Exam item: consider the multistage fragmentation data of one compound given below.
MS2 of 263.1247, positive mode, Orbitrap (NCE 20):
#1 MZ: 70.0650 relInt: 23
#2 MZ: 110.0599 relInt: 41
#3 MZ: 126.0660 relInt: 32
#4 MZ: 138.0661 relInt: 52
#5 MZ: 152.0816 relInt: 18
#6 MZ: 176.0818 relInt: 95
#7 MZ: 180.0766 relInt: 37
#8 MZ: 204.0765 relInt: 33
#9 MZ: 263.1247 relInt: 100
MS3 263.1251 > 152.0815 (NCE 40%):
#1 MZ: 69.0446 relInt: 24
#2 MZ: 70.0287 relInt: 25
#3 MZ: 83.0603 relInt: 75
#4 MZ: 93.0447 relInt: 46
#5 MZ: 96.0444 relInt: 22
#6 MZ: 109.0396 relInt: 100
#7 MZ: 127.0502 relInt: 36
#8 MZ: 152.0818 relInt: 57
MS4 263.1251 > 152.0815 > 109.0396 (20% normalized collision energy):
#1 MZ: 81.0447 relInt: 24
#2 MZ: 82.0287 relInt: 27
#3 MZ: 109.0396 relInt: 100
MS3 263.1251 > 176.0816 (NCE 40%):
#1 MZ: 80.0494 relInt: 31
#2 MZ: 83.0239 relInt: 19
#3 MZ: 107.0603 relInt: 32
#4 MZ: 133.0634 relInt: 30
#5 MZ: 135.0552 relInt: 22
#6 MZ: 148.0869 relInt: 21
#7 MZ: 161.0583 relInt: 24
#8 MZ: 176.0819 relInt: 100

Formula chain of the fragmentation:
C11H15N6O2+ -(C4H5N3O)-> C7H10N3O+ -(C2H5N)-> C5H5N2O+
1. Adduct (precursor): [M+H]+
2. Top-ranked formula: C11H14N6O2
3. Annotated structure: COc1ccnc(N2CC(O)(c3cnnn3C)C2)n1
